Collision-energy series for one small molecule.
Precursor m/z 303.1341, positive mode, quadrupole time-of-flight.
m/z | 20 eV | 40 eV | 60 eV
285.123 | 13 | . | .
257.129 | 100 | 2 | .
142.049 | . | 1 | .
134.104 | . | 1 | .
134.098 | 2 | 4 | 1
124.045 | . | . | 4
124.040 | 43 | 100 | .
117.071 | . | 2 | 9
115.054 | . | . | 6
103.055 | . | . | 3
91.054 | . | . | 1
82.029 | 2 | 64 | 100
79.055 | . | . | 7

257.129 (C15H17N2O2+) dominates at low energy and 82.029 (C4H4NO+) at high energy.
Adduct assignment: [M+H]+. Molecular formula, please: C16H18N2O4. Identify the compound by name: 3-[(3,5-dimethyl-1,2-oxazol-4-yl)formamido]-2-methyl-2-phenylpropanoic acid. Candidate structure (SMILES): Cc1noc(C)c1C(=O)NCC(C)(C(=O)O)c1ccccc1.
